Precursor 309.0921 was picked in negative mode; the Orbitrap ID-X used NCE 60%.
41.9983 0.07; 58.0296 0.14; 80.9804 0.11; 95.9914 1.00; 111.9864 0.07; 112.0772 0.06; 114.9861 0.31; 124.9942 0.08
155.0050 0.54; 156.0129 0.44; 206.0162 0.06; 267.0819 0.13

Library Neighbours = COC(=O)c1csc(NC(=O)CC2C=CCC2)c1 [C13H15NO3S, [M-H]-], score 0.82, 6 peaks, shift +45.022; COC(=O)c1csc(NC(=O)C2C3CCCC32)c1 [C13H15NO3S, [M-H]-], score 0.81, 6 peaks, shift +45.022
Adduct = [M-H]-
Neutral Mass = 310.0987
Candidate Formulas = C12H12F2N6O2 (+1.3 ppm), C14H18N2O4S (+2.1 ppm), C12H23O5PS (-3.2 ppm), C13H23ClO4S (-3.8 ppm), C17H14F4O (+4.2 ppm); 30 CHNOPSFCl formulas within 5 ppm
Formula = C14H18N2O4S
Groups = ester; amide; methoxy; pyrrolidine; thiophene
Smiles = COC(=O)c1csc(NC(=O)C2(C)CCN(C(C)=O)C2)c1
